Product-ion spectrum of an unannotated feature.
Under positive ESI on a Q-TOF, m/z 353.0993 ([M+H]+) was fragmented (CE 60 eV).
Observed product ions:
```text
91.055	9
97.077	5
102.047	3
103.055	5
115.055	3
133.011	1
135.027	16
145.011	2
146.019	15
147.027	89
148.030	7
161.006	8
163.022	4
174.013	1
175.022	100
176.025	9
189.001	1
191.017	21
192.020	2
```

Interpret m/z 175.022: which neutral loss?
C6H14N2O2S
Molecular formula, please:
C16H20N2O3S2
Substructure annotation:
amide, secondary amine, benzene ring, piperazine, thiophene
Candidate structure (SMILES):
CC1CN(C(=O)c2sc3ccccc3c2CS(C)(=O)=O)CCN1
